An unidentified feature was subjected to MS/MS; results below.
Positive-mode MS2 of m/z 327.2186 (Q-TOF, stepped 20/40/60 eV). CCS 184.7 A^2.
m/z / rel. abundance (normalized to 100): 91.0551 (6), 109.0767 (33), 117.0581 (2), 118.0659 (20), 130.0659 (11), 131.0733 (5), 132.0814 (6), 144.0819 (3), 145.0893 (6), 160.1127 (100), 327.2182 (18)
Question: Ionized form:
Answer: [M+H]+
Question: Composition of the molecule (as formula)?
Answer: C19H26N4O
Question: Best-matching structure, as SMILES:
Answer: Cc1c(CNC(=O)CCN2c3ccccc3CCC2C)cnn1C
Question: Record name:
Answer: N-[(1,5-dimethyl-1H-pyrazol-4-yl)methyl]-3-(2-methyl-1,2,3,4-tetrahydroquinolin-1-yl)propanamide
